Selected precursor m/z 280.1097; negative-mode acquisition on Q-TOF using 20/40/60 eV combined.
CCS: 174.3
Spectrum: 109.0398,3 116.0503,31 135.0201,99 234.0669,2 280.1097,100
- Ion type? [M-H]-
- Possible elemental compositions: C16H15N3O2 (+2.0 ppm), C13H19ClF3N (+4.1 ppm), C11H16ClN7 (+5.0 ppm), C9H20FN5S2 (+9.1 ppm); 21 CHNOPSFCl formulas within 10 ppm
- Predicted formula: C16H15N3O2
- Assign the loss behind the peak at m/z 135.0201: C10H11N
- What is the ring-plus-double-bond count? 11
- Anyone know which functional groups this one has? amide; benzene ring; pyridine; indole
- Exam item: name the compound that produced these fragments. 1-ethyl-N-(4-hydroxypyridin-3-yl)-1H-indole-2-carboxamide
- Structure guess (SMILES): c1ccc2cc(C(=O)Nc3cnccc3O)n(CC)c2c1
